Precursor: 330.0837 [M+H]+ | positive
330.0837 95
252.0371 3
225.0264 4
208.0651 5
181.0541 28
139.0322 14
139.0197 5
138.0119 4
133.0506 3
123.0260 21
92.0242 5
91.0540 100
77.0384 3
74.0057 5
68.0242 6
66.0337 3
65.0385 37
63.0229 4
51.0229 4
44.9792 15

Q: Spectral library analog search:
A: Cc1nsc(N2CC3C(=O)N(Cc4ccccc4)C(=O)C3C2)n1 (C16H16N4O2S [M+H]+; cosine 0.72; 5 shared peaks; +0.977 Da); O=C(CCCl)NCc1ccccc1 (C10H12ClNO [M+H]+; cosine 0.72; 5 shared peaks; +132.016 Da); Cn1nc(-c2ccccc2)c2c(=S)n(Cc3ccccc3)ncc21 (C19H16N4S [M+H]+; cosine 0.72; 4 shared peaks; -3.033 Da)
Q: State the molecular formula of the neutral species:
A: C15H15N5S2
Q: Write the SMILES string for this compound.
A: CSc1nc(C)cc(-n2cnc(SCc3ccccc3)n2)n1
Q: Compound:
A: 4-[3-(benzylsulfanyl)-1H-1,2,4-triazol-1-yl]-6-methyl-2-(methylsulfanyl)pyrimidine
Q: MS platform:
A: Orbitrap ID-X, MSn scans merged into one pseudo-MS2
Q: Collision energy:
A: merged NCE 20/30/40/45/60
